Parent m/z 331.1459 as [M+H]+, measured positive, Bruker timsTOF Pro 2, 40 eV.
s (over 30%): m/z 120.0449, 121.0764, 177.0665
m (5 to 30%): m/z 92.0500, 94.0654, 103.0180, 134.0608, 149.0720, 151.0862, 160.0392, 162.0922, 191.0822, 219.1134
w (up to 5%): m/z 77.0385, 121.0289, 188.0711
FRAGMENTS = 121.0764 C7H9N2+; 120.0449 C7H6NO+; 92.0500 C6H6N+
FORMULA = C18H19FN2O3
GROUPS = amide; benzene ring; aryl fluoride
SMILES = CNC(=O)c1ccc(NC(=O)CCCOc2ccccc2F)cc1
